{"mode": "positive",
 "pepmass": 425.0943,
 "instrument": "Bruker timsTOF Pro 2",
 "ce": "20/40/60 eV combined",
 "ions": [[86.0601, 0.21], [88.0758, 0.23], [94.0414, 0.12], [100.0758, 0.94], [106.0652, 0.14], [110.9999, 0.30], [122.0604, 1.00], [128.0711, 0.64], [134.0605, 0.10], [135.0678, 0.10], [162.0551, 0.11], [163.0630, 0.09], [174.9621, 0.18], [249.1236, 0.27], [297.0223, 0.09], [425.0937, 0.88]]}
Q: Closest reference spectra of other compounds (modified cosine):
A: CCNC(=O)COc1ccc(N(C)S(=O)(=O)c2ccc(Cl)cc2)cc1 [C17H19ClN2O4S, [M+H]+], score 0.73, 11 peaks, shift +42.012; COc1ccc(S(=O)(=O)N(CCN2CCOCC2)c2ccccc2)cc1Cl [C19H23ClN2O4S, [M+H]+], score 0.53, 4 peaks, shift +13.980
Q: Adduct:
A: [M+H]+
Q: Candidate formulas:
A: C13H24F3N2O4PS2 (+0.7 ppm), C19H21ClN2O5S (+2.5 ppm), C14H25Cl2F2N2O4P (-6.3 ppm); 283 CHNOPSFCl formulas within 10 ppm
Q: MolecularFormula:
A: C19H21ClN2O5S
Q: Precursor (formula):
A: C19H22ClN2O5S+
Q: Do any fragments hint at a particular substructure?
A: 100.0758 = methylene-morpholinium
Q: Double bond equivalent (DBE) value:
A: 10
Q: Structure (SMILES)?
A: CN(c1ccc(OCC(=O)N2CCOCC2)cc1)S(=O)(=O)c1ccc(Cl)cc1
